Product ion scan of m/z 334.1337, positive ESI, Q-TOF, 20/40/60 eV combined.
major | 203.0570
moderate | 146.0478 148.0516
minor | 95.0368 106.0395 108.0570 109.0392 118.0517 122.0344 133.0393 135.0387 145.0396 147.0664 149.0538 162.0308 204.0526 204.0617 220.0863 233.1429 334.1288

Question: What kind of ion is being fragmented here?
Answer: [M+H]+
Question: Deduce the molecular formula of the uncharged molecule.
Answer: C15H19N5O2S
Question: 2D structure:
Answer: C(=O)(NC1CCSC(C)C1)c1cnn(-c2ccc(=O)[nH]n2)c1C
Question: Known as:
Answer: 5-methyl-N-(2-methylthian-4-yl)-1-(6-oxo-1,6-dihydropyridazin-3-yl)-1H-pyrazole-4-carboxamide
